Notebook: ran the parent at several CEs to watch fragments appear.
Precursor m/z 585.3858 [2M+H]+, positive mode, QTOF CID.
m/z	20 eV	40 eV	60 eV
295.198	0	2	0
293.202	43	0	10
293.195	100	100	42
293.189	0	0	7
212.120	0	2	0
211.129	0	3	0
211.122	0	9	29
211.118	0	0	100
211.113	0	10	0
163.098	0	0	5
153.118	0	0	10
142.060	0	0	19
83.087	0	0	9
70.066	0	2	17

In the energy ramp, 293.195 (C15H25N4O2+) starts as the base peak and 211.118 (C9H15N4O2+) ends as it.
formula	C15H24N4O2
smiles	O=C(COC1CCCCC1)Nc1ccn(C2CCNC2)n1
